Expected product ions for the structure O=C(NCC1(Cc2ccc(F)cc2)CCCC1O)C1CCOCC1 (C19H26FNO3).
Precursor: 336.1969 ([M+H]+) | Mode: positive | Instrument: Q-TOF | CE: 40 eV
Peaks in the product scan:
# S (>30%)
85.0656 [C5H9O+], 109.0455 [C7H6F+], 147.0614 [C10H8F+]
# M (5-30%)
97.0654 [C6H9O+], 113.0602 [C6H9O2+], 114.0922 [C6H12NO+], 135.0613 [C9H8F+], 161.0769 [C11H10F+], 189.1085 [C13H14F+], 206.1345 [C13H17FN+]
# W (<5%)
123.0608 [C8H8F+], 146.0535 [C10H7F+]
Ion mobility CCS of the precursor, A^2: 177.0
